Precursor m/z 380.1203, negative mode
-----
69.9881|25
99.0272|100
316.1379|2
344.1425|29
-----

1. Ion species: [M+Cl]-
2. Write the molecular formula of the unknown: C18H23N3O2S
3. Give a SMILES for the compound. c1(C2(CNC(=O)c3snnc3CCC)CCOCC2)ccccc1
4. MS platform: Orbitrap ID-X, MSn scans merged into one pseudo-MS2
5. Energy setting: NCE 15/20/40/60 merged
